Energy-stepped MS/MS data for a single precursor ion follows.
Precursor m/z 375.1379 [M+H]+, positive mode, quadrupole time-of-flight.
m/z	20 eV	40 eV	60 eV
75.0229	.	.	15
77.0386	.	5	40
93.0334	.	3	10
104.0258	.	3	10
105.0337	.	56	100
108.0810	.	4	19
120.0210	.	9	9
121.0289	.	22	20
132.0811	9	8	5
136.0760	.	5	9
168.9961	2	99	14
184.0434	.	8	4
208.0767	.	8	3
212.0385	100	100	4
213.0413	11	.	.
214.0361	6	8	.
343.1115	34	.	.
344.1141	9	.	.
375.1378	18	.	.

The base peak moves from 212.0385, C9H10NO3S+, at the lowest energy to 105.0337, C7H5O+, at the highest.
1. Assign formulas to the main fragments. 343.1115 C18H19N2O3S+, 212.0385 C9H10NO3S+, 168.9961 C7H5O3S+, 105.0337 C7H5O+, 104.0258 C7H4O+, 77.0386 C6H5+, 75.0229 C6H3+
2. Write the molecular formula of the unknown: C19H22N2O4S
3. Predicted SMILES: c1cccc2c1CC(OC)CN2C(=O)c1cccc(S(=O)(=O)N(C)C)c1
4. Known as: 3-(3-methoxy-1,2,3,4-tetrahydroquinoline-1-carbonyl)-N,N-dimethylbenzene-1-sulfonamide
